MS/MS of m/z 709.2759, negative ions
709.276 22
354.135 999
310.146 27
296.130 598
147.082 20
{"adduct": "[2M-H]-", "formula": "C20H21NO5", "precursor_ion": "C40H41N2O10-", "name": "2-(3-{[2-(3,4-dihydro-2H-1-benzopyran-4-yl)acetamido]methyl}phenoxy)acetic acid", "smiles": "O=C(O)COc1cccc(CNC(=O)CC2CCOc3ccccc32)c1", "instrument": "Bruker timsTOF Pro 2", "collision_energy": "stepped 20/40/60 eV", "ccs": "258.4"}
